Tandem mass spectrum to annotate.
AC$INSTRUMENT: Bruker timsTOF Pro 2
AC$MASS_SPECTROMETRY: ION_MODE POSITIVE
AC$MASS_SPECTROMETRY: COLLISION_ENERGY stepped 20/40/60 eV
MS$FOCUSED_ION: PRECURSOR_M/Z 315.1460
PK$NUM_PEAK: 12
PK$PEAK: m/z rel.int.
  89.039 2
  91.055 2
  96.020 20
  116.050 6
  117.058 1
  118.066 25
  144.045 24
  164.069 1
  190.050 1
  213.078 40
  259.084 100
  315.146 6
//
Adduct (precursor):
[M+H]+
Proposed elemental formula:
C16H18N4O3
Can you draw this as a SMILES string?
CC(C)(C)n1cnc(C(=O)N2CC(C(=O)O)c3ccccc32)n1
